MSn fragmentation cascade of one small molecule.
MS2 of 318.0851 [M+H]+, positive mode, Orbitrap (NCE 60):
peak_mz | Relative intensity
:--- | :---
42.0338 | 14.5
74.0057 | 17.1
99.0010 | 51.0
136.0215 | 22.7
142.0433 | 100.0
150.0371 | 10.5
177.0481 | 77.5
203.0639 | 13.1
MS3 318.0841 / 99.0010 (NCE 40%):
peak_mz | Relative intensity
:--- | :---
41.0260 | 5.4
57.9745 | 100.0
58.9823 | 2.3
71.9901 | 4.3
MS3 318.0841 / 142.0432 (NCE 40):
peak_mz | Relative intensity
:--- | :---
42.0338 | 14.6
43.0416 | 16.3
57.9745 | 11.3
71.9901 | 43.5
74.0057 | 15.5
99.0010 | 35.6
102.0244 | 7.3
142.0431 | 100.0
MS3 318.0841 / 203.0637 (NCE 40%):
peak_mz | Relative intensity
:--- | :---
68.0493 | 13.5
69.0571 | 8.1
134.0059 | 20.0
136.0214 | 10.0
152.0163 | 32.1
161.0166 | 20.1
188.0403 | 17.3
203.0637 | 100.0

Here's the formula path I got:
C14H16N5S2+, minus C11H13N3S gives C3H3N2S+
C14H16N5S2+, minus C9H8N2S gives C5H8N3S+
C14H16N5S2+, minus C3H5N3S gives C11H11N2S+
{"formula": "C14H15N5S2", "smiles": "Cc1nnc(N2CCN(c3nsc4ccccc34)CC2)s1", "name": "3-[4-(5-methyl-1,3,4-thiadiazol-2-yl)piperazin-1-yl]-1,2-benzothiazole"}
